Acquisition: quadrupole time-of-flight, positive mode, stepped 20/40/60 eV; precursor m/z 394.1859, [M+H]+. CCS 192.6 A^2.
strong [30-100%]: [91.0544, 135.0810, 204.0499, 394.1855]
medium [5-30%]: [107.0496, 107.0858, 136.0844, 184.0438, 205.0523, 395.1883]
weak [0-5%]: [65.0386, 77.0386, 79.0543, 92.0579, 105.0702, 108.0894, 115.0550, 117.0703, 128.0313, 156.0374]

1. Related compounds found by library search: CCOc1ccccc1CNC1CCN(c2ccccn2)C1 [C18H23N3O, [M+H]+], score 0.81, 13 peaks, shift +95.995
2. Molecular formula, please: C19H22F3N5O
3. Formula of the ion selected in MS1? C19H23F3N5O+
4. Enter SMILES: CCOc1ccccc1C(CC(C)C)Nc1ccc2nnc(C(F)(F)F)n2n1
5. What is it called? N-[1-(2-ethoxyphenyl)-3-methylbutyl]-3-(trifluoromethyl)-[1,2,4]triazolo[4,3-b]pyridazin-6-amine
